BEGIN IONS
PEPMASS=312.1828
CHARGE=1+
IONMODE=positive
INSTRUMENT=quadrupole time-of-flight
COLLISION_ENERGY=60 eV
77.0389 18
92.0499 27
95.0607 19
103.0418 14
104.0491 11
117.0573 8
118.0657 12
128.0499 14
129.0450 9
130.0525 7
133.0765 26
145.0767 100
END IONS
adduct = [M+H]+
formula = C17H21N5O
smiles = Cn1nccc1C1OCCC1NCc1nc2ccccc2n1C
